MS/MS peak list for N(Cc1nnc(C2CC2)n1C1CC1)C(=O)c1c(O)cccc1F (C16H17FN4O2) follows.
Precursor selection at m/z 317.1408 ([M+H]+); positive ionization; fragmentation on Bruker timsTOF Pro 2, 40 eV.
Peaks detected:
peaks = [(93.045,5),(94.066,6),(110.072,9),(121.064,2),(122.073,10),(134.072,8),(137.083,7),(139.020,32,"C7H4FO2+"),(147.080,3),(150.104,23),(161.095,2),(162.103,100),(179.130,49)]
